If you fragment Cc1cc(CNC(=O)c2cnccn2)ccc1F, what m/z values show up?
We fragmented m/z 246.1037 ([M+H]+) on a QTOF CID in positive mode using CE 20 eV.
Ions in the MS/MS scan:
138.0716 (100, C8H9FN+), 246.1040 (94, C13H13FN3O+), 81.0446 (71, C4H5N2+), 109.0393 (19, C5H5N2O+), 123.0608 (6, C8H8F+), 109.0435 (3, C7H6F+)
CCS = 168.3
